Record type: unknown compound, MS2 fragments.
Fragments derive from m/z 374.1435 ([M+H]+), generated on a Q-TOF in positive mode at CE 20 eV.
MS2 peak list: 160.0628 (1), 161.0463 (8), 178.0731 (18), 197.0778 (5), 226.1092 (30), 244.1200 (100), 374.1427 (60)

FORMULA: C18H17F2N5O2
SMILES: Cn1nnc2c(C(=O)NC3CCCC3Oc3cc(F)cc(F)c3)ccnc21
